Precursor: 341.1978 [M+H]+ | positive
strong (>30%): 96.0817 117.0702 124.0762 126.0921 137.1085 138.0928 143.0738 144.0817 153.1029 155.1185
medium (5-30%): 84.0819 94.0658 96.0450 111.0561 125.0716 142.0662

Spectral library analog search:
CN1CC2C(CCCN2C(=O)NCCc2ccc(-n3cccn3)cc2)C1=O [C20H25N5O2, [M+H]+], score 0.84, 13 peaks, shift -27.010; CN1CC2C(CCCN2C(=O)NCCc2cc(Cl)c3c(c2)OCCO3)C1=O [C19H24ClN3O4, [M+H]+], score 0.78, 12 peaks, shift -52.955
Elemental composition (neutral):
C19H24N4O2
Annotation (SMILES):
CN1CC2C(CCCN2C(=O)NCCc2cccc3[nH]ccc23)C1=O
Instrument:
Bruker timsTOF Pro 2
Energy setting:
60 eV
CCS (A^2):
179.4
